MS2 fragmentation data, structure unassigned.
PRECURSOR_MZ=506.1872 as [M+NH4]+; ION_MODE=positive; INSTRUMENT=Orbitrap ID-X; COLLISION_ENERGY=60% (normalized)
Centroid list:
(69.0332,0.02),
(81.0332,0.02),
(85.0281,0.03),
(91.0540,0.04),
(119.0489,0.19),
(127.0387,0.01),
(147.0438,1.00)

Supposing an [M+NH4]+ ion, M works out to 506.1872 - 18.0338 = 488.1534 Da.
Candidates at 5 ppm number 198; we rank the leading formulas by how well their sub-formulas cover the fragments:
C16H25N8O8P +0.2 ppm, 100%
C21H28O13 +0.8 ppm, 100%
C22H32O8S2 -1.0 ppm, 100%
Fragment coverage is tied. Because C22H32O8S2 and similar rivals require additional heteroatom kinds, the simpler C21H28O13 is chosen (+0.8 ppm; RDBE 8).
So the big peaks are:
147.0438 C9H7O2+, loss of C12H25NO11; coumaroyl acylium
119.0489 C8H7O+, loss of C13H25NO12
91.0540 C7H7+, loss of C14H25NO13; benzyl/tropylium
85.0281 C4H5O2+, loss of C17H27NO11
Molecule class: Cinnamic acids and derivatives / Hydroxycinnamic acids and derivatives
The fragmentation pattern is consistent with O=C(C=Cc1ccc(O)cc1)OCC1OC(OC2(CO)OC(CO)C(O)C2O)C(O)C(O)C1O, formula C21H28O13.
